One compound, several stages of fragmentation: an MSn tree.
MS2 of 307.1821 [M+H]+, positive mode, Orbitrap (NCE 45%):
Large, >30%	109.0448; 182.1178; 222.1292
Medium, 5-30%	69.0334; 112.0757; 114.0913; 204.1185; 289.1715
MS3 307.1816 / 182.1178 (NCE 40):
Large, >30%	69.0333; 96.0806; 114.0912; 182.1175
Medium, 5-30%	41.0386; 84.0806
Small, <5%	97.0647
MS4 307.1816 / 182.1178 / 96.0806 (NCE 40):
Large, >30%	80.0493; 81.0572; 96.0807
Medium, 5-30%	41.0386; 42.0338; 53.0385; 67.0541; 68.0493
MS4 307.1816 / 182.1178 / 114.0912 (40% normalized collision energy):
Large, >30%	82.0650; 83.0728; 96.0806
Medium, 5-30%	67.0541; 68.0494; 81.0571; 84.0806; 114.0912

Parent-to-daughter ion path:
C17H24FN2O2+, minus C7H8FN gives C10H16NO2+, minus C4H6O2 gives C6H10N+
C17H24FN2O2+, minus C7H8FN gives C10H16NO2+, minus C4H4O gives C6H12NO+
FORMULA	C17H23FN2O2
SMILES	c1c(F)cccc1CN1CCC(CO)C(NC(=O)C2CC2)C1
